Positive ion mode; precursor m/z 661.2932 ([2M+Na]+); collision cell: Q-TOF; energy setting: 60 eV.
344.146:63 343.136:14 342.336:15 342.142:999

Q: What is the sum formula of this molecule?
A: C16H21N3O4
